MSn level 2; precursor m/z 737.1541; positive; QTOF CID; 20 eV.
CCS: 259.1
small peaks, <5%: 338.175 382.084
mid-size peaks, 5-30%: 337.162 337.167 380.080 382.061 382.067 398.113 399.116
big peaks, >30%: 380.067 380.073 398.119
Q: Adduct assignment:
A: [2M+Na]+
Q: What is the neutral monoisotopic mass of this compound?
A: 357.0817
Q: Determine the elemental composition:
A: C14H19N3O4S2
Q: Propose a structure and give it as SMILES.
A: CCc1nnc(C2CN(S(=O)(=O)c3cc(C)sc3C)CCO2)o1
Q: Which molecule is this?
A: 4-[(2,5-dimethylthiophen-3-yl)sulfonyl]-2-(5-ethyl-1,3,4-oxadiazol-2-yl)morpholine
